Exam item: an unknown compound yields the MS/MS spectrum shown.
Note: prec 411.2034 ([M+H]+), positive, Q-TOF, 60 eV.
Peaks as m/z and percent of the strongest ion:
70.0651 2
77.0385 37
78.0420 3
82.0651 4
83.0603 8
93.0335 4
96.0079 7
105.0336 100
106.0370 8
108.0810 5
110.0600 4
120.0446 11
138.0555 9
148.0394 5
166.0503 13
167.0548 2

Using [M+H]+, the arithmetic 411.2034 - 1.0073 gives 410.1961 Da for M.
My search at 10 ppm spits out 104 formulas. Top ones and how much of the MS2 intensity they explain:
C15H26N10O2S +0.1 ppm, 100%
C19H27FN4O5 -1.0 ppm, 100%
C22H26N4O4 +1.8 ppm, 100%
C20H31N2O5P -2.3 ppm, 99%
C17H27ClN8O2 +3.8 ppm, 100%
Rather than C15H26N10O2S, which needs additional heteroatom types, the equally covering C22H26N4O4 is selected (+1.8 ppm, RDBE 12).
Fragment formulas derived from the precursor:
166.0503 C8H8NO3+, loss of C14H19N3O
148.0394 C8H6NO2+, loss of C14H21N3O2
138.0555 C7H8NO2+, loss of C15H19N3O2
120.0446 C7H6NO+, loss of C15H21N3O3
108.0810 C7H10N+, loss of C15H17N3O4
105.0336 C7H5O+, loss of C15H22N4O3; benzoyl
96.0079 C4H2NO2+, loss of C18H25N3O2
83.0603 C4H7N2+, loss of C18H20N2O4
77.0385 C6H5+, loss of C16H22N4O4; phenyl
Interpreted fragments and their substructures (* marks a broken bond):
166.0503 *C(=O)c1ncoc1C1CCCO1
138.0555 *c1ncoc1C1CCCO1
120.0446 *N(*)C(=O)c1ccccc1
105.0336 *C(=O)c1ccccc1
The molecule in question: N-({4-benzoyl-1,4-diazabicyclo[3.2.1]octan-2-yl}methyl)-5-(oxolan-2-yl)-1,3-oxazole-4-carboxamide (C22H26N4O4), SMILES O=C(NCC1CN(C(=O)c2ccccc2)C2CCN1C2)c1ncoc1C1CCCO1.
